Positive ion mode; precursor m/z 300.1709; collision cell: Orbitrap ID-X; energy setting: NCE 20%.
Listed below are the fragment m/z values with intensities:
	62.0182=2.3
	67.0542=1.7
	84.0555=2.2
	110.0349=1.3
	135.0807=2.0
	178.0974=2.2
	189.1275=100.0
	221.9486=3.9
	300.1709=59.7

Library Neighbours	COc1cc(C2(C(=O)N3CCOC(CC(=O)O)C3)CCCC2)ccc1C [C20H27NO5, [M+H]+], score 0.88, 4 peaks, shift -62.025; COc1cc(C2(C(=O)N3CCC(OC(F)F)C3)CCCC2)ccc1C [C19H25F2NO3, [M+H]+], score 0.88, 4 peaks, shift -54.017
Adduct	[M+H]+
Formula	C17H21N3O2
Smiles	COc1cc(C2(C(=O)Nc3cn[nH]c3)CCCC2)ccc1C
